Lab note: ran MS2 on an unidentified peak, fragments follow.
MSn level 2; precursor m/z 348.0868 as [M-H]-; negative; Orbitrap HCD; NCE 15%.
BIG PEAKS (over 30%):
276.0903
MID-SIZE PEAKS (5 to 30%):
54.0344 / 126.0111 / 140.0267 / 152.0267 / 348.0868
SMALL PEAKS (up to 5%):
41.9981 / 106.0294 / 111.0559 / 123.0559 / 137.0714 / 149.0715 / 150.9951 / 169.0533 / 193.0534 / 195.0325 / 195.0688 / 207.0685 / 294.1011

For [M-H]- the neutral molecule weighs 348.0868 + 1.0073 = 349.0941.
5 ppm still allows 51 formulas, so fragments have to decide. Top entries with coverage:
C14H16N5O4P +0.2 ppm, 98%
C15H16ClN5O3 -0.3 ppm, 98%
C10H13F2N7O5 -1.6 ppm, 97%
C13H12FN7O4 +1.7 ppm, 97%
C9H17ClN9O2P +2.7 ppm, 98%
C15H16ClN5O3 or C14H16N5O4P? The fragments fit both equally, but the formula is C15H16ClN5O3 (-0.3 ppm, RDBE 10).
Peak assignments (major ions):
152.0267 C8H7ClN-, loss of C7H8N4O3
140.0267 C7H7ClN-, loss of C8H8N4O3
126.0111 C6H5ClN-, loss of C9H10N4O3
54.0344 C3H4N-, loss of C12H11ClN4O3
Here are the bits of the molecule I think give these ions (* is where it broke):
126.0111 *N(*)c1cccc(Cl)c1
The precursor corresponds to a C15H16ClN5O3 species with structure O=C(O)Cn1cc(C(=O)N2CCN(c3cccc(Cl)c3)CC2)nn1.
